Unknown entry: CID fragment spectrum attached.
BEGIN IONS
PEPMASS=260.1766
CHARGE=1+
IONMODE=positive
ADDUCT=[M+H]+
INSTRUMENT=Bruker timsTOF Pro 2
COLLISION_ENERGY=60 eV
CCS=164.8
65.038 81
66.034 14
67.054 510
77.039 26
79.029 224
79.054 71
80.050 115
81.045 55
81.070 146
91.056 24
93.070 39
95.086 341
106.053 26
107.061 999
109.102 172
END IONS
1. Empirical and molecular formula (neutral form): C15H21N3O
2. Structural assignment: CC(NC(=O)CC1CC2CCC1C2)c1cnccn1
